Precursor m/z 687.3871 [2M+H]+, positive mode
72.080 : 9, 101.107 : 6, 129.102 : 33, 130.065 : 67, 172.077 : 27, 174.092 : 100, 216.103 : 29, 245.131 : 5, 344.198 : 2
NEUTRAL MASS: 343.1896
FORMULA: C19H25N3O3
SMILES: CC(=O)N1CC(CCC(=O)N2CC(=O)NCC2(C)C)c2ccccc21
INSTRUMENT: Bruker timsTOF Pro 2
COLLISION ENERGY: 60 eV
CCS: 247.2
